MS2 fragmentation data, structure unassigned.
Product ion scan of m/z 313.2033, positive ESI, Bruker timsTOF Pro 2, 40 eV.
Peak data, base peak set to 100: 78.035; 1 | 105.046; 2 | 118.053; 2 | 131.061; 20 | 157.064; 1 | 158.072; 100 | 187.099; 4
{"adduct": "[M+H]+", "formula": "C18H24N4O", "smiles": "c1cccc(-n2nccc2CNCC2(C)CCOC2C2CC2)n1", "name": "[(2-cyclopropyl-3-methyloxolan-3-yl)methyl]({[1-(pyridin-2-yl)-1H-pyrazol-5-yl]methyl})amine"}
